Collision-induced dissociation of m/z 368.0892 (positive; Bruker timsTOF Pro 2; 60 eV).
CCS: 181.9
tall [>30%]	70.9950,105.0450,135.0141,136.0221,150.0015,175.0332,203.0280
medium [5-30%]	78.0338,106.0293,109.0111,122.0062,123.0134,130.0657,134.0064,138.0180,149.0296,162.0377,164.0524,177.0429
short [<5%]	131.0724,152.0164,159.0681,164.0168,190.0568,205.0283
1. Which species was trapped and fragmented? [M+H]+
2. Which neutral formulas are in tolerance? C19H17N3OS2 (+1.7 ppm), C12H15F2N3O8 (-2.2 ppm), C13H14ClN7O4 (+6.4 ppm), C9H23Cl2N5O4S (-7.8 ppm); 133 CHNOPSFCl formulas within 10 ppm
3. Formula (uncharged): C19H17N3OS2
4. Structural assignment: Cc1nc(-c2ccccn2)sc1C(=O)N1CCCSc2ccccc21
